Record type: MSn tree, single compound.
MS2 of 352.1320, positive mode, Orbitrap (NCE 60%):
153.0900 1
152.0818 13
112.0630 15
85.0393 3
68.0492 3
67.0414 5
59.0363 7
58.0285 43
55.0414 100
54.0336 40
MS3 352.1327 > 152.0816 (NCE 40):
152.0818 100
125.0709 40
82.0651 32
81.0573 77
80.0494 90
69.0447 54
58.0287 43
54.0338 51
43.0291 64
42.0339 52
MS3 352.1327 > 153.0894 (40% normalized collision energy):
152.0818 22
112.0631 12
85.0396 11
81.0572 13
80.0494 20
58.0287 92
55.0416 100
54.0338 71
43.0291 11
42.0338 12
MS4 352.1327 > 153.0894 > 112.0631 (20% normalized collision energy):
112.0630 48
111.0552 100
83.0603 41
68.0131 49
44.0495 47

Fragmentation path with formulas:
C16H22N3O4S+ -(C9H12O3S)-> C7H10N3O+
C16H22N3O4S+ -(C9H11O3S)-> C7H11N3O+ -(C2H3N)-> C5H8N2O+
How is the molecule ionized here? [M+H]+
Chemical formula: C16H21N3O4S
In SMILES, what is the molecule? CCOc1ccc(S(=O)(=O)N2CCOc3c2c(C)nn3C)cc1C
